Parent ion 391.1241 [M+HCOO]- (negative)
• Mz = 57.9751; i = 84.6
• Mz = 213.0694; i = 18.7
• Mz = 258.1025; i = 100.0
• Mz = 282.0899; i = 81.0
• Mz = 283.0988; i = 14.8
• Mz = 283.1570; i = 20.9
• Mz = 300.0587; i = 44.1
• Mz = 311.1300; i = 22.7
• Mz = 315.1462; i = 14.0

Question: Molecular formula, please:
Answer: C20H18N4S
Question: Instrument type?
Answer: Orbitrap ID-X
Question: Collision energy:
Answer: NCE 60%
